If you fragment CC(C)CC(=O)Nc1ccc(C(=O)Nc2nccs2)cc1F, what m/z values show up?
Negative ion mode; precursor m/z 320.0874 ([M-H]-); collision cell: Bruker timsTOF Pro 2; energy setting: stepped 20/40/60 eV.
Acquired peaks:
+++ (> 30 %)	320.087
++ (5–30 %)	174.093 199.039 199.088 242.093 262.100 300.080
+ (≤ 5 %)	97.994 99.002 177.035 194.099
CCS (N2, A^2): 180.2
